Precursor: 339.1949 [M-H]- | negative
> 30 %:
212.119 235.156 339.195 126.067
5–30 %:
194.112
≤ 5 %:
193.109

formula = C18H24N6O
smiles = n1[nH]c(=O)n(C(C)C)c1C1C(C2CC2)CCN1Cc1cc(C#N)c[nH]1
instrument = Bruker timsTOF Pro 2
collision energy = 20 eV
ccs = 191.4
